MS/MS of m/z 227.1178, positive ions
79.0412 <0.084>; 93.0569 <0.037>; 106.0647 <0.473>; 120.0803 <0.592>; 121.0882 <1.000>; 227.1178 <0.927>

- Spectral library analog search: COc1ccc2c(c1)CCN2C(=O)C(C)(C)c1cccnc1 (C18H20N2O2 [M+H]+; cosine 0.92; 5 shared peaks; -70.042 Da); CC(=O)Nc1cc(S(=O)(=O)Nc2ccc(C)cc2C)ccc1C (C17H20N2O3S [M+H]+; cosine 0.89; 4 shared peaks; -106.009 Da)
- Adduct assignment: [M+H]+
- Formulas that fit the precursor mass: C14H14N2O (-0.4 ppm), C6H16ClFN6 (-1.7 ppm), C6H18N4O3S (+2.5 ppm)
- Which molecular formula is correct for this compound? C14H14N2O
- Which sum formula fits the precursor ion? C14H15N2O+
- Label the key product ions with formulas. 121.0882 C8H11N+; 120.0803 C8H10N+; 106.0647 C7H8N+; 79.0412 C5H5N+
- Any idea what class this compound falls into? Organic oxygen compounds > Organooxygen compounds > Carbonyl compounds
- Structure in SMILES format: CC(C)(C(=O)c1cccnc1)c1cccnc1
- State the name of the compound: metyrapone
- Instrument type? Orbitrap ID-X
- Energy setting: NCE 20/30/60 merged
